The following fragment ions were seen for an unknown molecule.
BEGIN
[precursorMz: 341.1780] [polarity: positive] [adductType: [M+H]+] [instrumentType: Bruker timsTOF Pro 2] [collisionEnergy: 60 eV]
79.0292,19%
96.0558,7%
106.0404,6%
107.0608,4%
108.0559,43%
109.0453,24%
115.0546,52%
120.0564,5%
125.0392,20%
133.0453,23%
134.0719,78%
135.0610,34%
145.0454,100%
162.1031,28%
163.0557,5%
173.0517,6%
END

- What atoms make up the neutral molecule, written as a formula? C19H21FN4O
- Output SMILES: O=C(NC1CCCN(c2ncccn2)C1)C1CC1c1ccc(F)cc1
